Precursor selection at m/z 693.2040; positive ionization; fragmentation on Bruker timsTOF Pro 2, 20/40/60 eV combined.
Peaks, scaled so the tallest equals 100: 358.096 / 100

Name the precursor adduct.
[2M+Na]+
Give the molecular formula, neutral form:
C19H14FN3O2
